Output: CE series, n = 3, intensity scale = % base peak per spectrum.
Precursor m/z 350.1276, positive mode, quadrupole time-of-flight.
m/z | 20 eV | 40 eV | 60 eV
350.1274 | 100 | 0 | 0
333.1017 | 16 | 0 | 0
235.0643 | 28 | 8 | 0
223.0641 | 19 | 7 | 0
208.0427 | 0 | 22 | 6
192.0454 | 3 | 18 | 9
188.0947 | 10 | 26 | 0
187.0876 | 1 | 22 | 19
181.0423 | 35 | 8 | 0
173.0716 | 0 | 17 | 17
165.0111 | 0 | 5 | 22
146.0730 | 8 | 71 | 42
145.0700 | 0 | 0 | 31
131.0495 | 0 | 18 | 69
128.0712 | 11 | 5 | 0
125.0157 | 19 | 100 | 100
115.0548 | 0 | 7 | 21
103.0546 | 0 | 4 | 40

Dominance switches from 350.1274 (C17H21ClN3O3+) to 125.0157 (C7H6Cl+) across the collision energy range.
Question: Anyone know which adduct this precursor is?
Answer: [M+H]+
Question: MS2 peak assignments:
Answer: 333.1017 C17H18ClN2O3+, 235.0643 C12H12ClN2O+, 223.0641 C11H12ClN2O+, 181.0423 C10H10ClO+, 173.0716 C10H9N2O+, 165.0111 C9H6ClO+, 131.0495 C9H7O+, 125.0157 C7H6Cl+
Question: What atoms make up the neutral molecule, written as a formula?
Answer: C17H20ClN3O3
Question: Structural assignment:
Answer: COc1ccc(Cl)cc1C1(c2noc(C3OCCC3CN)n2)CC1
Question: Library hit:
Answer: 1-[(2S,3S)-2-{3-[1-(5-chloro-2-methoxyphenyl)cyclopropyl]-1,2,4-oxadiazol-5-yl}oxolan-3-yl]methanamine
